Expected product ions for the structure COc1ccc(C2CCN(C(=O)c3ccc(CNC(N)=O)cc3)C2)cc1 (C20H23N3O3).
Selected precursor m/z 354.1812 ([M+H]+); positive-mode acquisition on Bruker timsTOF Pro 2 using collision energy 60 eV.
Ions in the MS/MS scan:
Intense [>30%]: 89.0391 [C7H5+] 90.0466 [C7H6+] 91.0546 [C7H7+] 118.0418 121.0654 [C8H9O+] 132.0450 [C8H6NO+] 160.0407 [C9H6NO2+]. Moderate [5-30%]: 77.0392 [C6H5+] 103.0546 [C8H7+] 104.0500 [C7H6N+] 105.0339 [C7H5O+] 105.0704 [C8H9+] 106.0651 [C7H8N+] 115.0547 [C9H7+] 117.0579 [C8H7N+] 118.0655 [C8H8N+] 131.0496 [C9H7O+] 146.0604 [C9H8NO+] 146.0731 [C8H8N3+] 147.0773.
